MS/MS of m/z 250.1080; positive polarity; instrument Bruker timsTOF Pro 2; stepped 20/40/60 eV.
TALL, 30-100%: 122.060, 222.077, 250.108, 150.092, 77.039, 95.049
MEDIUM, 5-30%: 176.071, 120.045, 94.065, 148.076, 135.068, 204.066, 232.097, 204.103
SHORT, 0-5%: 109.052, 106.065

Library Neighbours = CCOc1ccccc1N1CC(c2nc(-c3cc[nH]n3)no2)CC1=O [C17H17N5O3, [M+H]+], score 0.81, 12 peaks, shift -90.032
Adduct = [M+H]+
Formula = C13H15NO4
Fragments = 222.077 C11H12NO4+, 150.092 C9H12NO+, 122.060 C7H8NO+, 95.049 C6H7O+, 77.039 C6H5+
Groups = carboxylic acid; lactam; benzene ring
Smiles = CCOc1ccccc1N1CC(C(=O)O)CC1=O
Name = 1-(2-ethoxyphenyl)-5-oxopyrrolidine-3-carboxylic acid
